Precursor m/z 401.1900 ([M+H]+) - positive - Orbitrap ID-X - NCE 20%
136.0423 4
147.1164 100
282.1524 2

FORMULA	C22H28N2O3S
GROUPS	sulfone; urea; benzene ring
SMILES	c1ccccc1NC(=O)N(Cc1ccc(C(C)(C)C)cc1)C1CCS(=O)(=O)C1
